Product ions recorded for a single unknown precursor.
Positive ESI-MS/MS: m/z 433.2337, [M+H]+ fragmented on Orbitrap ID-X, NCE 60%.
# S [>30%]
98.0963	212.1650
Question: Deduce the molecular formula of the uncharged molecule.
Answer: C23H32N2O6
Question: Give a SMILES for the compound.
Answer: OC1(CN2CCC(COc3noc4cccc(OC5CCOC5)c34)CC2)CCOCC1
